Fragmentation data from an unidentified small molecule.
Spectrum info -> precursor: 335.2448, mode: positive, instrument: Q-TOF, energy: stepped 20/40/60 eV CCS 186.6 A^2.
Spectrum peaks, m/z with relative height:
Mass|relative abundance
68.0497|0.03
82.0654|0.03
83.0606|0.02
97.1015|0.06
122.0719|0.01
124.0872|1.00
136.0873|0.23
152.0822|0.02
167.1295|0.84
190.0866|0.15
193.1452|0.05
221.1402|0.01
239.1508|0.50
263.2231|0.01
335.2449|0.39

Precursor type [M+H]+; M(neutral) = 335.2448 - 1.0073 = 334.2375 Da.
At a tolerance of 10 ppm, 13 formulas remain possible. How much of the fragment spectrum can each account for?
C18H30N4O2 +1.9 ppm, 100%
C16H35N2O3P -3.0 ppm, 95%
C11H27FN10O +6.6 ppm, 90%
The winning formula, C18H30N4O2, shows a +1.9 ppm deviation and RDBE 6.
Fragments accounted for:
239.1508 C11H19N4O2+, loss of C7H12
193.1452 C10H17N4+, loss of C8H14O2
167.1295 C8H15N4+, loss of C10H16O2
136.0873 C7H10N3+, loss of C11H21NO2
124.0872 C6H10N3+, loss of C12H21NO2
97.1015 C7H13+, loss of C11H18N4O2
82.0654 C5H8N+, loss of C13H23N3O2
Compound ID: 2-(cycloheptyloxy)-N-[(5-cyclopropyl-4-methyl-4H-1,2,4-triazol-3-yl)methyl]-N-methylpropanamide; molecular formula C18H30N4O2; SMILES CC(OC1CCCCCC1)C(=O)N(C)Cc1nnc(C2CC2)n1C
Note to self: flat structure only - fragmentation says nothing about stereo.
